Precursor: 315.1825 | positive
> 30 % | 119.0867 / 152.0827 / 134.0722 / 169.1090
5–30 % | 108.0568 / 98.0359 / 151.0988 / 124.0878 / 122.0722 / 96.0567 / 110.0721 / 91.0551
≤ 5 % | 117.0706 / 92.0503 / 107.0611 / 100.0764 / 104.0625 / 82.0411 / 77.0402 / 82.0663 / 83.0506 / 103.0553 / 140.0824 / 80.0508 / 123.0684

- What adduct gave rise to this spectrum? [M+H]+
- Enter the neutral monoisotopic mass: 314.1743
- Formula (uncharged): C17H22N4O2
- Which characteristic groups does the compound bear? amide; benzene ring
- Write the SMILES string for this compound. Cc1ccc(CC(=O)NCC2CCC(c3ncn[nH]3)O2)cc1C
- MS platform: Bruker timsTOF Pro 2
- Which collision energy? 40 eV
- CCS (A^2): 180.2
